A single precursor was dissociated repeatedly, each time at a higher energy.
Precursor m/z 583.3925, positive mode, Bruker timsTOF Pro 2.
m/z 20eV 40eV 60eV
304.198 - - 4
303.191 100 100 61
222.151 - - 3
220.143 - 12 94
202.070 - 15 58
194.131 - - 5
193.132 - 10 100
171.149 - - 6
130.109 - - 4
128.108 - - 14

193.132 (C9H18N2NaO+) becomes the base peak at high energy, while 303.191 (C13H24N6NaO+) holds that role at low energy.
Adduct: [2M+Na]+
Formula: C13H24N6O
Smiles: CC(NC(=O)N(CCC)CCC)c1nnnn1C1CC1
